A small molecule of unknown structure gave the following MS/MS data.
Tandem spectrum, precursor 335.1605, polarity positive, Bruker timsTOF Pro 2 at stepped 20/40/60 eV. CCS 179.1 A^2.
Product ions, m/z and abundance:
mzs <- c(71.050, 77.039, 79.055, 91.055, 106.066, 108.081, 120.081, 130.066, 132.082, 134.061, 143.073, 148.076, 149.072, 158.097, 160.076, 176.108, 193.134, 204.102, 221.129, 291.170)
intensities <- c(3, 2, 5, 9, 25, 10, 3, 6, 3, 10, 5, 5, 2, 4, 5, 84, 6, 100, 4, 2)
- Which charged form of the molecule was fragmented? [M+H]+
- What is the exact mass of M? 334.1529
- What's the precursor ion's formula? C17H23N2O5+
- Key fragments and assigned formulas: 204.102 C12H14NO2+; 176.108 C11H14NO+; 134.061 C8H8NO+; 108.081 C7H10N+; 106.066 C7H8N+
- Ion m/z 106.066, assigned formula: C7H8N+
- Lost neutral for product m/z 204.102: C5H9NO3
- Which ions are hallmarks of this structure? 91.055 = benzyl/tropylium
- Assigned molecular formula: C17H22N2O5
- Ring/double-bond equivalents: 8
- Functional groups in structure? carboxylic acid; amide; benzene ring
- In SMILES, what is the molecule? CC(C)(C(=O)O)C(=O)NCc1cccc(NC(=O)C2CCCO2)c1
- Putative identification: 2,2-dimethyl-2-({[3-(oxolane-2-amido)phenyl]methyl}carbamoyl)acetic acid
